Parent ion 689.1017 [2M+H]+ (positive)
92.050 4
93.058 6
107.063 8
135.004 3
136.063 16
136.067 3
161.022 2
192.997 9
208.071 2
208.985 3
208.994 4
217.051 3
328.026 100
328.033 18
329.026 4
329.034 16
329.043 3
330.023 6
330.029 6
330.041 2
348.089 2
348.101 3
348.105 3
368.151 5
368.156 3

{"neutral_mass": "344.0467", "formula": "C16H12N2O5S", "fragments": "136.063 C7H8N2O+, 93.058 C6H7N+, 92.050 C6H6N+", "rdbe": "12", "groups": "amide, aniline nitrogen, sulfonamide, benzene ring", "smiles": "NC(=O)c1cccc(NS(=O)(=O)c2ccc3oc(=O)ccc3c2)c1", "instrument": "Bruker timsTOF Pro 2", "collision_energy": "60 eV", "ccs": "247.5"}
